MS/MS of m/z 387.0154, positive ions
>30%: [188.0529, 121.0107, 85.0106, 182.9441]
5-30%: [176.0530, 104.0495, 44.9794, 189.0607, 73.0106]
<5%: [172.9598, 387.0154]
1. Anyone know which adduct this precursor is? [M+H]+
2. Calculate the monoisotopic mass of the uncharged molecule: 386.0088
3. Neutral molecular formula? C18H15BrN2OS
4. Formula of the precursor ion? C18H16BrN2OS+
5. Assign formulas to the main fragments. 188.0529 C11H10NS+; 182.9441 C7H4BrO+; 176.0530 C10H10NS+
6. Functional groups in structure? amide, benzene ring, thiazole, aryl bromide
7. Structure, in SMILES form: Cc1nc(-c2ccccc2)sc1CNC(=O)c1cccc(Br)c1
8. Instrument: Orbitrap ID-X
9. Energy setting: NCE 60%
